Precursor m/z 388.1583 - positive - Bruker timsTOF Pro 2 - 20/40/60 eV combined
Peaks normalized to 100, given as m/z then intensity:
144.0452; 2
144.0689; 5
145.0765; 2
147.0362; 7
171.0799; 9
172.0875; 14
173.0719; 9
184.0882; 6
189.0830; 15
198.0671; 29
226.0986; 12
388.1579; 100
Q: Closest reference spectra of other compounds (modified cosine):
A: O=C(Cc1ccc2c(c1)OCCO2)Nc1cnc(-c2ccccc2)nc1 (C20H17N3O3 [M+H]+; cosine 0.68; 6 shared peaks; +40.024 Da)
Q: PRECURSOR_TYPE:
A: [M+H]+
Q: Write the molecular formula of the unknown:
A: C22H18FN5O
Q: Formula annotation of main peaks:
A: 226.0986 C13H12N3O+; 198.0671 C11H8N3O+; 189.0830 C11H10FN2+
Q: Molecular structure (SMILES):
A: c1cc(N2CCC(C(=O)Nc3ccc(-c4cncnc4)cc3)C2)c(F)cc1C#N
